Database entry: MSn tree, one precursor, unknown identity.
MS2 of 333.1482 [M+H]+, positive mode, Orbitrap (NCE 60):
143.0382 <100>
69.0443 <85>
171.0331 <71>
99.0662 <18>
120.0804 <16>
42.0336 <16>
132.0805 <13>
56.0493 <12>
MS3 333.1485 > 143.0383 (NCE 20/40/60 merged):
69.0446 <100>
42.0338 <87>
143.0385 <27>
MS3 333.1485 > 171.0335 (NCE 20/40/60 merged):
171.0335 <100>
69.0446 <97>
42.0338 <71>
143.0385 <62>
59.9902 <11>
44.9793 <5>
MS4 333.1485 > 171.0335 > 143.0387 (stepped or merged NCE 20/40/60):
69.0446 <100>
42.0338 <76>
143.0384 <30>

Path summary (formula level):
C15H21N6OS+ -(C11H14N2O)-> C4H7N4S+
C15H21N6OS+ -(C10H14N2)-> C5H7N4OS+ -(CO)-> C4H7N4S+
1. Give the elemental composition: C15H20N6OS
2. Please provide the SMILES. Cc1nnc(SCC(=O)N2CCN(c3ccccc3)CC2)n1N
3. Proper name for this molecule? 2-[(4-amino-5-methyl-4H-1,2,4-triazol-3-yl)sulfanyl]-1-(4-phenylpiperazin-1-yl)ethanone
